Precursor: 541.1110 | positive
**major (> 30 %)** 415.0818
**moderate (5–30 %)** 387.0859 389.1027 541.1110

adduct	[M+H]+
neutral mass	540.1056
formula	C30H20O10
class	Biflavonoids and polyflavonoids
name	Volkensiflavone
smiles	O=C1c2c(O)cc(O)cc2OC(c2ccc(O)cc2)C1c1c(O)cc(O)c2c(=O)cc(-c3ccc(O)cc3)oc12
main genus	Garcinia
instrument	Orbitrap ID-X
collision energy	30% (normalized)
